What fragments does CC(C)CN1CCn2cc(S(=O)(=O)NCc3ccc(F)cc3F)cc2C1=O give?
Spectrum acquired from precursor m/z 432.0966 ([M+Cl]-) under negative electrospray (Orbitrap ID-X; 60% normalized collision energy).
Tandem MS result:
TALL, > 30 %: 191.1181 [C11H15N2O-]; 113.0202. MEDIUM, 5–30 %: 93.0141 [C6H2F-]; 255.0801.
